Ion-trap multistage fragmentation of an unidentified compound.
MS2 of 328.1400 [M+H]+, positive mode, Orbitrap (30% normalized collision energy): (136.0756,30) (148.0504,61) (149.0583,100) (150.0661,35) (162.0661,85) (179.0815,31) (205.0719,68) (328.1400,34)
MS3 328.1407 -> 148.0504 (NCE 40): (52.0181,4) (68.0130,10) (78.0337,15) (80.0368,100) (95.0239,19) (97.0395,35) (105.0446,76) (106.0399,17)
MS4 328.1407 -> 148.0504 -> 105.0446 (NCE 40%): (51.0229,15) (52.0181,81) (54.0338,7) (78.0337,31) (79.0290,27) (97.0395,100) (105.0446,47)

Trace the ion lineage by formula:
C16H18N5O3+ -(C9H12N2O2)-> C7H6N3O+ -(CHNO)-> C6H5N2+
Question: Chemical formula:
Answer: C16H17N5O3
Question: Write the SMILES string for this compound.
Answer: CC1(c2cnccn2)NC(=O)N(Cc2noc3c2CCCC3)C1=O
